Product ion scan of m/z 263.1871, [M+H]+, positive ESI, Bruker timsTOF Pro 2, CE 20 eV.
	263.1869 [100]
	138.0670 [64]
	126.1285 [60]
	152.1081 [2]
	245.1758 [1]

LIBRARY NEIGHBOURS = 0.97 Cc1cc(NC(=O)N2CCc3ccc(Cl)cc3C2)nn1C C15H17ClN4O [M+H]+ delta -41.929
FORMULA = C14H22N4O
GROUPS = urea, piperidine, pyrazole
SMILES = Cc1cc(NC(=O)N2CCC3(CCC3)CC2)nn1C
